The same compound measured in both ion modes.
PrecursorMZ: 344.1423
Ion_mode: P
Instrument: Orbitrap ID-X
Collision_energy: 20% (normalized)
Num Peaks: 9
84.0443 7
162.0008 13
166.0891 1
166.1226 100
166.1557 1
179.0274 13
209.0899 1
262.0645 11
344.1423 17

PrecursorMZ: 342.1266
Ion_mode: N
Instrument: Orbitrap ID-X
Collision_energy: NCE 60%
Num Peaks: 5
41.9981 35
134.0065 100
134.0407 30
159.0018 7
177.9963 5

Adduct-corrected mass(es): 343.1350 from 344.1423 as [M+H]+; 343.1339 from 342.1266 as [M-H]-.
Formula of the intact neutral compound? C18H21N3O2S. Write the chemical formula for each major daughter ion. from the [M+H]+ precursor, 262.0645 C12H12N3O2S+; 179.0274 C8H7N2OS+; 166.1226 C10H16NO+; 162.0008 C8H4NOS+; 84.0443 C4H6NO+. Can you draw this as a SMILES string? O=C(NC1CC(=O)N(C2CCCCC2)C1)c1cnc2ccsc2c1.
